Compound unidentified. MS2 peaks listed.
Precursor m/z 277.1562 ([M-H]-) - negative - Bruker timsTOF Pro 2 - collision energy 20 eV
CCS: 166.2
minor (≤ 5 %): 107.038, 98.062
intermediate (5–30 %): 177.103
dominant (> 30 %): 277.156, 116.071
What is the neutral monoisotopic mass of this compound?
278.1630
Parent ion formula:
C15H21N2O3-
Determine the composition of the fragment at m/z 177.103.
C10H13N2O-
What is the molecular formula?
C15H22N2O3
Number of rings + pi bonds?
6
State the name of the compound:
(2S)-2-hydroxy-3-methyl-N-[(2R,3S)-2-(pyridin-4-yl)oxan-3-yl]butanamide
Propose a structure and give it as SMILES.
CC(C)C(O)C(=O)NC1CCCOC1c1ccncc1
